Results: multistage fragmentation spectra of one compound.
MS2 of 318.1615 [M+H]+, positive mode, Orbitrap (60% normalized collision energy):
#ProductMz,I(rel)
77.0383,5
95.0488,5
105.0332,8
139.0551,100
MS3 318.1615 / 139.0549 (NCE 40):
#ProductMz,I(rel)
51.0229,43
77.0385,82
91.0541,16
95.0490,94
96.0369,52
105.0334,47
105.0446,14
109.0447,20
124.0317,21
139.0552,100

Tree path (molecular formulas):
C17H21FN3O2+, minus C9H13N3O gives C8H8FO+
formula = C17H20FN3O2
smiles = COc1ccc(Cn2cc3c(n2)CC(C)(C)CNC3=O)cc1F
